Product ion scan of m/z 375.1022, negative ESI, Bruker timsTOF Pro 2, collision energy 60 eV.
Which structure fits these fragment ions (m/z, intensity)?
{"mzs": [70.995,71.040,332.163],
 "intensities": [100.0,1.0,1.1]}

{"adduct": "[M-H]-", "formula": "C18H20N2O5S", "smiles": "CCOc1ccc(-c2nc(C)c(C(=O)N3CCOC(C(=O)O)C3)s2)cc1"}
